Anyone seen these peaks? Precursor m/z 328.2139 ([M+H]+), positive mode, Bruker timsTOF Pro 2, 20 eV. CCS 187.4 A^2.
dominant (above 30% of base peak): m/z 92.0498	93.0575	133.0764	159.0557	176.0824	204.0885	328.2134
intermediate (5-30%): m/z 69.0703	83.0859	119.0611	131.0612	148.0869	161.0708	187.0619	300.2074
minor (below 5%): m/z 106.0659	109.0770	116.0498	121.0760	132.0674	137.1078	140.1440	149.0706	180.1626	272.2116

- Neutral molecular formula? C18H25N5O
- Notes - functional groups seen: amide, pyridine
- Propose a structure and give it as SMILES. CC(C)CC1(CNC(=O)c2cn(Cc3cccnc3)nn2)CCC1
